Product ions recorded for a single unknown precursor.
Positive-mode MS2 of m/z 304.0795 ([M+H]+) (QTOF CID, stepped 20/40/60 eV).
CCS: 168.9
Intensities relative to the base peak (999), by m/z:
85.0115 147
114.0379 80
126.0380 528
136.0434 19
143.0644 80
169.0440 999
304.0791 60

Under [M+H]+, neutral M equals 304.0795 - 1.0073 = 303.0722 Da.
Only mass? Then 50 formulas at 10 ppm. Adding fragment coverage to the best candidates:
C11H15ClFN5S +0.5 ppm, 100%
C9H11F2N7OS +2.8 ppm, 100%
C11H17N3O3S2 +3.6 ppm, 100%
C9H14FN7S2 -4.6 ppm, 100%
C12H10FN7S +6.5 ppm, 100%
C11H17N3O3S2 or C9H14FN7S2? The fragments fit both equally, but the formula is C11H17N3O3S2 (+3.6 ppm, RDBE 5).
Main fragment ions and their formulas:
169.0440 C7H9N2OS+, loss of C4H9NO2S
143.0644 C6H11N2S+, loss of C5H7NO3S
126.0380 C6H8NS+, loss of C5H10N2O3S
114.0379 C5H8NS+, loss of C6H10N2O3S
All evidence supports C11H17N3O3S2 with the connectivity C(Cc1csc(C)n1)NC(=O)NC1CCS(=O)(=O)C1.
